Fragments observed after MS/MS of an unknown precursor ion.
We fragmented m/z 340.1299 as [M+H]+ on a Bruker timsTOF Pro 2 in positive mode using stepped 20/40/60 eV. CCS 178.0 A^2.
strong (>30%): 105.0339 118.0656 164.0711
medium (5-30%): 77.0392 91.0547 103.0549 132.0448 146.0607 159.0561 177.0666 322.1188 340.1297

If [M+H]+ is correct, the neutral compound is 340.1299 - 1.0073 = 339.1226 Da.
A 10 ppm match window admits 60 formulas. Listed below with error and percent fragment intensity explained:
C18H17N3O4 +2.1 ppm, 100%
C13H18ClN7O2 +4.6 ppm, 100%
C12H18N7O3P +5.2 ppm, 100%
Parsimony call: C18H17N3O4 (+2.1 ppm, RDBE 12) beats C13H18ClN7O2, which covers the fragments equally but needs more heteroatom kinds.
Fragment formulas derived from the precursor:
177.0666 C9H9N2O2+, loss of C9H9NO2
164.0711 C9H10NO2+, loss of C9H8N2O2
159.0561 C9H7N2O+, loss of C9H11NO3
146.0607 C9H8NO+, loss of C9H10N2O3
118.0656 C8H8N+, loss of C10H10N2O4
105.0339 C7H5O+, loss of C11H13N3O3; benzoyl
103.0549 C8H7+, loss of C10H11N3O4
91.0547 C7H7+, loss of C11H11N3O4
77.0392 C6H5+, loss of C12H13N3O4; phenyl
Fragmentation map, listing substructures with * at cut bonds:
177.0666 *OCc1nnc(-c2ccccc2)o1
164.0711 *C(=O)c1ccccc1NCCO
159.0561 *Cc1nnc(-c2ccccc2)o1
146.0607 *CCNc1ccccc1C(*)=O
Correct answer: O=C(OCc1nnc(-c2ccccc2)o1)c1ccccc1NCCO with formula C18H17N3O4
